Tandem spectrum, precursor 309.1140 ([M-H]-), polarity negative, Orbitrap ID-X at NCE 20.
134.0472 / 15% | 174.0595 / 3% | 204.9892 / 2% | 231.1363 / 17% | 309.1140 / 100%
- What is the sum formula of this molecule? C12H18N6O2S
- Assign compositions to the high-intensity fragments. 231.1363 C11H15N6-; 134.0472 C5H4N5-
- Deduced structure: CS(=O)(=O)N1CCC(CNc2ncnc3[nH]ncc23)CC1
